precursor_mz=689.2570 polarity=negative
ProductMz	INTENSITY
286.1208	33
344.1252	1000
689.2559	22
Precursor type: [2M-H]-
Formula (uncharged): C17H19N3O5
Peak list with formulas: 344.1252 C17H18N3O5-; 286.1208 C15H16N3O3-
Which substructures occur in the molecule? carboxylic acid; amide; benzene ring
Which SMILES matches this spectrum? Cc1nc(C2(NC(=O)c3ccc(OCC(=O)O)cc3)CCCC2)no1
MS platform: Bruker timsTOF Pro 2
Collision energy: 20 eV
CCS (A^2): 246.8
